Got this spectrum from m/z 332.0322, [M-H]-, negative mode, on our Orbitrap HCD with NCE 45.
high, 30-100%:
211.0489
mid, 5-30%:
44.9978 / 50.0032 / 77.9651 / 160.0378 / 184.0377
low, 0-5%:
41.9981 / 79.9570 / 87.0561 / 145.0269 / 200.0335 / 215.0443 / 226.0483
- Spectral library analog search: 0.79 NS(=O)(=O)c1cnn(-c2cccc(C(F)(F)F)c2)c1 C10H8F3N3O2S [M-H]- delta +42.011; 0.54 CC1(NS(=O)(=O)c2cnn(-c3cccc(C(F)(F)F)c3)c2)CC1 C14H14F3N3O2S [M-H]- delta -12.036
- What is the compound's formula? C12H10F3N3O3S
- Structure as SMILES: CC(=O)NS(=O)(=O)c1cnn(-c2cccc(C(F)(F)F)c2)c1
